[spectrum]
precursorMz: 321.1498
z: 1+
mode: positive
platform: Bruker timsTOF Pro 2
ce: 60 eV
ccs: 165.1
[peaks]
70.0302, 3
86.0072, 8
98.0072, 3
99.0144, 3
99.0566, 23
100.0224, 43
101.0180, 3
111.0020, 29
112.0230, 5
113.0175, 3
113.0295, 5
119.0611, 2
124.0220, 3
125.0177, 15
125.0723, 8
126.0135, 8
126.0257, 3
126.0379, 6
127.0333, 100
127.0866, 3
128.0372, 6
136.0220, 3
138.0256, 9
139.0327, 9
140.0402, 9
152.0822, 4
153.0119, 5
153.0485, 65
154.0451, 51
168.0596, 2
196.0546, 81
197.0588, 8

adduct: [M+H]+
formula: C14H20N6OS
smiles: O=C(NCCCn1ccnc1)N1CCN(c2nccs2)CC1
